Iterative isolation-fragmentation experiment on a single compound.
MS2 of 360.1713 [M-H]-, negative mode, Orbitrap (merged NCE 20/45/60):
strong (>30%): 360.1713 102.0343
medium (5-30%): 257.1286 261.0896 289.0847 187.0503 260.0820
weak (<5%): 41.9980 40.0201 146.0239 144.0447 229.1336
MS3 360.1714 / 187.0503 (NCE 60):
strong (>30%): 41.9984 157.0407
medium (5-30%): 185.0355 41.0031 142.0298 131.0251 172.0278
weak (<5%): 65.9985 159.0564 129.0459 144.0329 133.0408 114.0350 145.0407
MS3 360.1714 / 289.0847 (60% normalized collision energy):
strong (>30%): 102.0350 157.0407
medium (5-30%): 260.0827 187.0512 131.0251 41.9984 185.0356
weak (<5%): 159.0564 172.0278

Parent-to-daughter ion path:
C22H22N3O2-, minus C12H15N gives C10H7N2O2-
C22H22N3O2-, minus C5H11 gives C17H11N3O2-
1. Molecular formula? C22H23N3O2
2. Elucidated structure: CC(C)CCN1C(=O)CCc2cc(NC(=O)c3ccc(C#N)cc3)ccc21
